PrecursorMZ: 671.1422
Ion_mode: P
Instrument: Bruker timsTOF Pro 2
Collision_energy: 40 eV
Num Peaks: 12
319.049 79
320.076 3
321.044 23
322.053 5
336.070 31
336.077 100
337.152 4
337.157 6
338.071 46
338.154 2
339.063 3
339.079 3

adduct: [2M+H]+
formula: C15H14ClN3O4
smiles: n1cc(NC(=O)c2cc(Cl)cc(OC)c2)cc(C(N)=O)c1OC
